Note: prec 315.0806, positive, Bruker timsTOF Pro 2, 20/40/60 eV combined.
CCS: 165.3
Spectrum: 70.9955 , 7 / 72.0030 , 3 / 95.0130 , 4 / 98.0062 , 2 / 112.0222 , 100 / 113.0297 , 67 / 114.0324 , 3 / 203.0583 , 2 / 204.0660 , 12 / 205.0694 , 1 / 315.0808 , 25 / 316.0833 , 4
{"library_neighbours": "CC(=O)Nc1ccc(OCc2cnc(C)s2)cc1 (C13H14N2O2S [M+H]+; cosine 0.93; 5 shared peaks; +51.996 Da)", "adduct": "[M+H]+", "formula": "C16H14N2O3S", "smiles": "Cc1ncc(COc2ccc(NC(=O)c3ccco3)cc2)s1"}
